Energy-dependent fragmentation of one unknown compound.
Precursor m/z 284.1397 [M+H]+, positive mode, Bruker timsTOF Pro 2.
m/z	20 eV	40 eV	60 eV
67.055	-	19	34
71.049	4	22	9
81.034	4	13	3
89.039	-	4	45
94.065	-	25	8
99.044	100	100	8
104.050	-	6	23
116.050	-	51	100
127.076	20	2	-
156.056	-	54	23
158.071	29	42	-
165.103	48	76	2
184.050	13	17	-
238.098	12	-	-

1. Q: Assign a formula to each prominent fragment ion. 238.098 C14H12N3O+, 184.050 C10H6N3O+, 158.071 C9H8N3+, 156.056 C9H6N3+, 116.050 C8H6N+, 81.034 C5H5O+, 71.049 C4H7O+, 67.055 C5H7+
2. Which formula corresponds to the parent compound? C16H17N3O2
3. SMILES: CCOC1CC(c2nc(-c3ccc4[nH]ccc4c3)no2)C1
